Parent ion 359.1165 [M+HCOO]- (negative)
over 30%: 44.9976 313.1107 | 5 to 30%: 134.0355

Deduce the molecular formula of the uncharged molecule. C16H15FN4O2. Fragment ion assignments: 313.1107 C16H14FN4O2-; 134.0355 C6H4N3O-. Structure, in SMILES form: O=C(CCn1ccn2nccc2c1=O)NCc1ccc(F)cc1. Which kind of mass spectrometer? Orbitrap ID-X. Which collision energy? 15% (normalized).
